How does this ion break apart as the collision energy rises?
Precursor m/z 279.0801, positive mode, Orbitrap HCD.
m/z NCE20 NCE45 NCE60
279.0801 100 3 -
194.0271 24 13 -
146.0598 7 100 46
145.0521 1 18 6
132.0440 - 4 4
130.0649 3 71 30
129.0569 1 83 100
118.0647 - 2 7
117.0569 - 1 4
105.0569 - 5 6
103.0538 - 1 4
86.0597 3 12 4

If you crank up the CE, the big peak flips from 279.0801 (C13H15N2O3S+) to 129.0569 (C9H7N+).
1. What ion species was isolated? [M+H]+
2. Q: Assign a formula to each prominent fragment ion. 194.0271 C9H8NO2S+, 130.0649 C9H8N+, 129.0569 C9H7N+, 86.0597 C4H8NO+
3. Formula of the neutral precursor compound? C13H14N2O3S
4. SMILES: O=S(=O)(c1cccc2cnccc12)N1CCOCC1
5. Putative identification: 5-(morpholine-4-sulfonyl)isoquinoline
